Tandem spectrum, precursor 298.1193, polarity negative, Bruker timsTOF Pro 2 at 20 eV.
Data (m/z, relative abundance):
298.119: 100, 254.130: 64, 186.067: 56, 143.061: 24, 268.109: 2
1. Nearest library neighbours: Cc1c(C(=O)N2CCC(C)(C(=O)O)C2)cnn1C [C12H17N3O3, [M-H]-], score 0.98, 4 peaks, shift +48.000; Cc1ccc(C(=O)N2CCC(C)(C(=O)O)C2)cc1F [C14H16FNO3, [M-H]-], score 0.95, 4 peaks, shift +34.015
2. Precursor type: [M-H]-
3. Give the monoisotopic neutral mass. 299.1270
4. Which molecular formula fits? C16H17N3O3
5. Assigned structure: CC1(C(=O)O)CCN(C(=O)c2cncn2-c2ccccc2)C1
